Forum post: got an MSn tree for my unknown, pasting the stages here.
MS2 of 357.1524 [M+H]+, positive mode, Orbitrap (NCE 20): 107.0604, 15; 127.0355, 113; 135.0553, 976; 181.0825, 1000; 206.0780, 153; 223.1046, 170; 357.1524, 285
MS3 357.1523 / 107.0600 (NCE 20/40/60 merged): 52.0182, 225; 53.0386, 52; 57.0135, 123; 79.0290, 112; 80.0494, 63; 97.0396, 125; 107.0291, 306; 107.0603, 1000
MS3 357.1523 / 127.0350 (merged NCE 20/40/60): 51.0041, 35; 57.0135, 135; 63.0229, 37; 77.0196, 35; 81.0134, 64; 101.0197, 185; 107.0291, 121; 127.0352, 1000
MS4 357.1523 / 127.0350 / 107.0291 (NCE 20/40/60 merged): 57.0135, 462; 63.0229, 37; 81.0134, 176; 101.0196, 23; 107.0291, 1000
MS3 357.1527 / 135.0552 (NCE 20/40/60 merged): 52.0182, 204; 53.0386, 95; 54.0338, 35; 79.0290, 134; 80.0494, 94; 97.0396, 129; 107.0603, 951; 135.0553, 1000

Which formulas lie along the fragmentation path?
C19H19F2N4O+, minus C13H12F2N2O gives C6H7N2+
C19H19F2N4O+, minus C12H14N4O gives C7H5F2+, minus FH gives C7H4F+
C19H19F2N4O+, minus C12H12F2N2 gives C7H7N2O+
Formula: C19H18F2N4O
Smiles: c1(CCc2cnccn2)nc(C2(c3ccc(F)cc3F)CCCC2)no1
